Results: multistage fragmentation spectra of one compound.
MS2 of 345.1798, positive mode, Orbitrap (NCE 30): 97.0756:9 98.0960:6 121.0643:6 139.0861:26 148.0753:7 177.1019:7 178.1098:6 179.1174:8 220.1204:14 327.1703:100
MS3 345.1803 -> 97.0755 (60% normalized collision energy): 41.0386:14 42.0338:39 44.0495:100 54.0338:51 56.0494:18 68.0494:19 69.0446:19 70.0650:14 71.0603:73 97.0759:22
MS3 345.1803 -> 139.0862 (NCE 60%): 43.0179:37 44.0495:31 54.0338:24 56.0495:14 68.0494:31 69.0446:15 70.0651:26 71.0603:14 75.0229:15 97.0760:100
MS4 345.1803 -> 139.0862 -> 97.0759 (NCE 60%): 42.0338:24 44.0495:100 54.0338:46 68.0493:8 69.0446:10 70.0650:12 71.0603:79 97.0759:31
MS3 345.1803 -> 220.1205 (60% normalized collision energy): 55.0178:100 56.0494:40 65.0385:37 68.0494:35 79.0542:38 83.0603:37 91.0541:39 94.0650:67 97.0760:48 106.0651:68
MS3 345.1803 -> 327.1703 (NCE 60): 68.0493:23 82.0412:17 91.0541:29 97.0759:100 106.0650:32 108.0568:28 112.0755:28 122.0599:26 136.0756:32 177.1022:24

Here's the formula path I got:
C19H25N2O4+ -(C14H16O4)-> C5H9N2+
C19H25N2O4+ -(C12H14O3)-> C7H11N2O+ -(C2H2O)-> C5H9N2+
C19H25N2O4+ -(C7H9O2)-> C12H16N2O2+
C19H25N2O4+ -(H2O)-> C19H23N2O3+
adduct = [M+H]+
formula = C19H24N2O4
smiles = Cc1ccccc1OCC(=O)N1CCN(CC(O)c2ccco2)CC1
